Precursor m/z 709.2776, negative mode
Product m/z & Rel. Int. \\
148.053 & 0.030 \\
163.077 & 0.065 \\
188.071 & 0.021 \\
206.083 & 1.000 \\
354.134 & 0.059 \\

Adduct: [2M-H]-
Formula: C20H21NO5
Smiles: COc1ccc2c(c1)CC(C(=O)NCC(C(=O)O)c1ccccc1)CO2
Instrument: Bruker timsTOF Pro 2
Collision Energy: 40 eV
Ccs: 259.4
